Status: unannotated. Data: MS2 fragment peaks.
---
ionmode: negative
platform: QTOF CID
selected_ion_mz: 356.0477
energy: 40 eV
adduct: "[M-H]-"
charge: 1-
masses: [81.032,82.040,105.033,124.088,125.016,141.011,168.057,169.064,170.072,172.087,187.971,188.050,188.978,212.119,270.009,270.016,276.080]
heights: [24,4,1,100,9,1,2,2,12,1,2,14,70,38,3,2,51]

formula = C14H16ClN3O4S
smiles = Cc1c(Cl)cc(S(=O)(=O)Nc2ccn(C(C)C)n2)cc1C(=O)O
name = 3-chloro-2-methyl-5-{[1-(propan-2-yl)-1H-pyrazol-3-yl]sulfamoyl}benzoic acid
